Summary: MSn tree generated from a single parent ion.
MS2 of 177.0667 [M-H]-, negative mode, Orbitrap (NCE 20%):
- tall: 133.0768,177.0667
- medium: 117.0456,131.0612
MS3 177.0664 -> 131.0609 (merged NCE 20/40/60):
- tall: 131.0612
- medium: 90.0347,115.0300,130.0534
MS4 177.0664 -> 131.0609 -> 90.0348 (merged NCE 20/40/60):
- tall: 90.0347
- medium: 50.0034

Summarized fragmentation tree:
C9H9N2O2- -(CH2O2)-> C8H7N2- -(C2H3N)-> C6H4N-
Formula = C9H10N2O2
Smiles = O=C(O)C1CCc2ncncc2C1
